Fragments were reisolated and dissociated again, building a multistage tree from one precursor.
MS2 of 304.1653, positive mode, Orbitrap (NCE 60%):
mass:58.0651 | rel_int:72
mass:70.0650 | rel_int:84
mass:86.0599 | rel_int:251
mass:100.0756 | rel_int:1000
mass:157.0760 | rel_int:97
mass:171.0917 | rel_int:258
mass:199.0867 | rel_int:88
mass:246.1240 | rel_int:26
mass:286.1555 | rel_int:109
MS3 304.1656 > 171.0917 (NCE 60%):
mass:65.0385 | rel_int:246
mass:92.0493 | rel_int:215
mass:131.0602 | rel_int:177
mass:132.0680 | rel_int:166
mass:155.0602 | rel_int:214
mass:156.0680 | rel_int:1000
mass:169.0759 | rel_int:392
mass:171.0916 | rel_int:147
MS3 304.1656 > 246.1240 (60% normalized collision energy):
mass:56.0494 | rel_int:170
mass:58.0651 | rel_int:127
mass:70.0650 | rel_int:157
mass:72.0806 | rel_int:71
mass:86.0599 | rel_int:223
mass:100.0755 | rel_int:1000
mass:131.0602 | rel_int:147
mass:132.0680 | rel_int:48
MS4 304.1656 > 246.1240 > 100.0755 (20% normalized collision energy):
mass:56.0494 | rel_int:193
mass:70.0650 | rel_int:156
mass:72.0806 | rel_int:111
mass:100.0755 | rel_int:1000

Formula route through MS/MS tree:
C16H22N3O3+ -(C5H11NO3)-> C11H11N2+
C16H22N3O3+ -(C3H6O)-> C13H16N3O2+ -(C8H6N2O)-> C5H10NO+
Adduct	[M+H]+
Formula	C16H21N3O3
Smiles	C(C(=O)N1CCOCC1)n1c(C(O)CC)nc2ccccc21
